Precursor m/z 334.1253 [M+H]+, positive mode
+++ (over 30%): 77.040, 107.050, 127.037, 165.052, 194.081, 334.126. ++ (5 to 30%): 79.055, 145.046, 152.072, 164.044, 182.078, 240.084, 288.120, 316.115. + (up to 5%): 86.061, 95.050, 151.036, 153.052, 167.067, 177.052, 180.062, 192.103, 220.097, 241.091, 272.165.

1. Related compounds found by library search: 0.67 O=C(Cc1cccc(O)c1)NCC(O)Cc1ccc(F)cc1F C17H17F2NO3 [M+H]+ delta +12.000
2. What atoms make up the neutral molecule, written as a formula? C18H17F2NO3
3. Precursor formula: C18H18F2NO3+
4. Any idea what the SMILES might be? O=C(COc1ccccc1)N1CC(O)CC1c1ccc(F)c(F)c1
5. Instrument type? Bruker timsTOF Pro 2
6. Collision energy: stepped 20/40/60 eV
7. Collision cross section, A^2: 178.4
